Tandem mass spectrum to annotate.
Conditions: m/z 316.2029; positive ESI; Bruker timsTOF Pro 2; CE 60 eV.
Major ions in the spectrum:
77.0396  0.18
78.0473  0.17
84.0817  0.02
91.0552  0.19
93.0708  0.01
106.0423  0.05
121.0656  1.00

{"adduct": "[M+H]+", "neutral_mass": "315.1947", "formula": "C18H25N3O2", "smiles": "CCCN1CCCC(c2nc(Cc3ccc(OC)cc3)no2)C1"}
